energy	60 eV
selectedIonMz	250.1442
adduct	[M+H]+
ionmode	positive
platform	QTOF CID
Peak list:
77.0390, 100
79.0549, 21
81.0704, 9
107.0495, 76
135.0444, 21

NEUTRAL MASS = 249.1365
PRECURSOR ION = C14H20NO3+
FRAGMENTS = 135.0444 C8H7O2+, 107.0495 C7H7O+, 81.0704 C6H9+, 79.0549 C6H7+, 77.0390 C6H5+
DIAGNOSTIC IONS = 77.0390 = phenyl
FORMULA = C14H19NO3
RDBE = 6
GROUPS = amide; phenol; alcohol; benzene ring
SMILES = Cc1cc(O)ccc1C(=O)NC1CCCC1CO
